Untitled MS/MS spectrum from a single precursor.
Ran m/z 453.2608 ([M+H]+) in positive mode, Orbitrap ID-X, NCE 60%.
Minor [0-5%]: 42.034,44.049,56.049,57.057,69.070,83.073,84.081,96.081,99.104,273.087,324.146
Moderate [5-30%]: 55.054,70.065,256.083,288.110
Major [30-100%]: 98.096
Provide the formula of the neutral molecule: C24H32N6O3. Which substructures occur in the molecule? methoxy, tertiary amine, aniline nitrogen, benzene ring, piperidine, imidazole, pyrimidine. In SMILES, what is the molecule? COc1cc(OC2CCN(C)CC2)ccc1Nc1ncc2c(n1)n(C1CCCC1)c(=O)n2C.
